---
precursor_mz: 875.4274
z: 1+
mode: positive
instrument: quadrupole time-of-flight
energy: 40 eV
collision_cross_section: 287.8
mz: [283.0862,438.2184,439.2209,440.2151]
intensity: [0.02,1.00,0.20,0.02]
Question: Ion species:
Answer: [2M+H]+
Question: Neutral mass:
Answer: 437.2097
Question: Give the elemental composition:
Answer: C20H31N5O4S
Question: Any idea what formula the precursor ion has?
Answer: C40H63N10O8S2+
Question: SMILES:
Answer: CS(=O)(=O)N1CCN(c2ccc(NC(=O)N3CCCC(OCC4CC4)C3)cn2)CC1
